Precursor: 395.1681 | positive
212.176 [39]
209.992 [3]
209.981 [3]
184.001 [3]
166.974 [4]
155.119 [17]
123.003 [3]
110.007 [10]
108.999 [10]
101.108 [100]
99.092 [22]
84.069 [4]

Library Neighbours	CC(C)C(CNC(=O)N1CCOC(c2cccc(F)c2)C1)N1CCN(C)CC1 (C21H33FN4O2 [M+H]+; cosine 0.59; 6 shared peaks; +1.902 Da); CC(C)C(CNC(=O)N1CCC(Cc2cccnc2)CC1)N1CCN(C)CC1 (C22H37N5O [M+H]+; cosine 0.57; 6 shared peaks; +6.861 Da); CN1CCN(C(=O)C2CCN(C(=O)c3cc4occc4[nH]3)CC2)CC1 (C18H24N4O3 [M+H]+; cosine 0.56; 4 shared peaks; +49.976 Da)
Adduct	[M+H]+
Candidate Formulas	C17H26N6OS2 (-0.3 ppm), C14H30ClF2N2O4P (+2.1 ppm), C18H27N4O2PS (+4.0 ppm); 121 CHNOPSFCl formulas within 10 ppm
Formula	C17H26N6OS2
Name	1-[3-methyl-2-(4-methylpiperazin-1-yl)butyl]-3-[5-(thiophen-3-yl)-1,3,4-thiadiazol-2-yl]urea
Smiles	CC(C)C(CNC(=O)Nc1nnc(-c2ccsc2)s1)N1CCN(C)CC1
Instrument	Bruker timsTOF Pro 2
Collision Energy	60 eV
Ccs	195.9
